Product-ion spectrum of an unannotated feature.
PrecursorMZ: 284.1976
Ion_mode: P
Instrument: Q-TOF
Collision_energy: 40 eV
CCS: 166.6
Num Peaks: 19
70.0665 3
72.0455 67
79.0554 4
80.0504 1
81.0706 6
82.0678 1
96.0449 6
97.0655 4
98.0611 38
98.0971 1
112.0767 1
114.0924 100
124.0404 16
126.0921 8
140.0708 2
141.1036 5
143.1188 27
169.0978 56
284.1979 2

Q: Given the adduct [M+H]+, what is the neutral mass? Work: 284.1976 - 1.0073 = 283.1903 Da.
8 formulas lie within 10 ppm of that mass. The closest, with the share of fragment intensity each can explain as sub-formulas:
C14H25N3O3 +2.6 ppm, 100%
C9H26ClN7O +5.6 ppm, 22%
C12H22FN7 -6.2 ppm, 19%
C8H26N7O2P +6.2 ppm, 74%
C14H25F4N -7.0 ppm, 2%
The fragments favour C14H25N3O3 (+2.6 ppm; RDBE 4).
Key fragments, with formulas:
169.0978 C8H13N2O2+, loss of C6H13NO
143.1188 C7H15N2O+, loss of C7H11NO2
126.0921 C7H12NO+, loss of C7H14N2O2
124.0404 C6H6NO2+, loss of C8H20N2O
114.0924 C6H12NO+, loss of C8H14N2O2
98.0611 C5H8NO+, loss of C9H18N2O2
72.0455 C3H6NO+, loss of C11H20N2O2
Output: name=rac-N1-[(2R,3S)-2-ethyloxolan-3-yl]-N3,N3-dimethylpyrrolidine-1,3-dicarboxamide; formula=C14H25N3O3; smiles=CCC1OCCC1NC(=O)N1CCC(C(=O)N(C)C)C1
